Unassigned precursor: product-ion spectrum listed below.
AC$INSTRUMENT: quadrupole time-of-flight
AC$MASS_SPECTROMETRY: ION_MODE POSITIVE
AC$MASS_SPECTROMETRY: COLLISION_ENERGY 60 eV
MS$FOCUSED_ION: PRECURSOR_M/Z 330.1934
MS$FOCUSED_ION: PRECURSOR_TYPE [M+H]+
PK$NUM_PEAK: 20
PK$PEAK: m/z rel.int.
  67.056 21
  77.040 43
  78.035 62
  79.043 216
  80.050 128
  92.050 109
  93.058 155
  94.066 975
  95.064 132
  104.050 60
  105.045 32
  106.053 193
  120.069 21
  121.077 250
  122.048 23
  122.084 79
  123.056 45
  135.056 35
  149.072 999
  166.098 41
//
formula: C17H23N5O2
name: 6-(dimethylamino)-N-[(2R,3S)-2-(1-methyl-1H-pyrazol-4-yl)oxan-3-yl]pyridine-3-carboxamide
smiles: CN(C)c1ccc(C(=O)NC2CCCOC2c2cnn(C)c2)cn1
